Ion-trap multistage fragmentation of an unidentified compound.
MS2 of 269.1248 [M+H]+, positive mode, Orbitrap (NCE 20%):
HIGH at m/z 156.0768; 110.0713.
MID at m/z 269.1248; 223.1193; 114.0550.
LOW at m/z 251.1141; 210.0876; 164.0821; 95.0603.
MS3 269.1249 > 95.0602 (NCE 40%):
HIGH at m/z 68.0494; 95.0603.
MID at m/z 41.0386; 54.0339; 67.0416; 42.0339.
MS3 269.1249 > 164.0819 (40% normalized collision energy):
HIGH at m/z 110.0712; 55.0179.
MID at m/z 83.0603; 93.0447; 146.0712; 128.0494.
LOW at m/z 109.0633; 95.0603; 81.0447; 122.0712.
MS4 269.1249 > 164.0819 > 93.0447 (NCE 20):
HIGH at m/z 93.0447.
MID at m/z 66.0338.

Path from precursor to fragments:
C11H17N4O4+ -(C6H10N2O4)-> C5H7N2+
C11H17N4O4+ -(C3H7NO3)-> C8H10N3O+ -(C3H5NO)-> C5H5N2+
1. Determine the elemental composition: C11H16N4O4
2. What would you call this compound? Acetylcarnosine
3. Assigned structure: CC(=O)NCCC(=O)NC(Cc1cnc[nH]1)C(=O)O
